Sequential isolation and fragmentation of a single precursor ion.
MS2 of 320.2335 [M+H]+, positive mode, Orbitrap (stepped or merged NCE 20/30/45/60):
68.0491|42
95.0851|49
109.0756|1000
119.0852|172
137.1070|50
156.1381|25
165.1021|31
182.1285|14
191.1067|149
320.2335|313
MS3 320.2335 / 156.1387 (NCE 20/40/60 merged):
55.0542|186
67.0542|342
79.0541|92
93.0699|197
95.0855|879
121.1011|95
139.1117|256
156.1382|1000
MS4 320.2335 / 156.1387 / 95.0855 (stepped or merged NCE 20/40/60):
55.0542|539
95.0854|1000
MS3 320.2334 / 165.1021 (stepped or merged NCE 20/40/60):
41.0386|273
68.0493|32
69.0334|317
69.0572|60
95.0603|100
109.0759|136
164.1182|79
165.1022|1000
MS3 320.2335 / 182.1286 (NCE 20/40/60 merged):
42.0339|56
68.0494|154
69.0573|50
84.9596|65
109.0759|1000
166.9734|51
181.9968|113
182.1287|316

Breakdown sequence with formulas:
C18H30N3O2+, minus C9H12N2O gives C9H18NO+, minus C2H7NO gives C7H11+
C18H30N3O2+, minus C9H17NO gives C9H13N2O+
C18H30N3O2+, minus C9H14O gives C9H16N3O+
MolecularFormula: C18H29N3O2. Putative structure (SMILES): Cc1n[nH]c(C)c1CC(C)C(=O)NC1CCCC12CCOCC2.
